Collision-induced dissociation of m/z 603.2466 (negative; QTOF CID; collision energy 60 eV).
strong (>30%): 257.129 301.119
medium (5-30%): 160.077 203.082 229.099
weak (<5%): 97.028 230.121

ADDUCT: [2M-H]-
FORMULA: C16H18N2O4
PRECURSOR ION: C32H35N4O8-
FRAGMENTS: 301.119 C16H17N2O4-; 257.129 C15H17N2O2-; 229.099 C13H13N2O2-; 203.082 C11H11N2O2-; 160.077 C10H10NO-
SMILES: O=C(NC1CC(C(=O)O)C1)c1ccc(N2CCCC2=O)cc1
NAME: (1s,3s)-3-[4-(2-oxopyrrolidin-1-yl)benzamido]cyclobutane-1-carboxylic acid
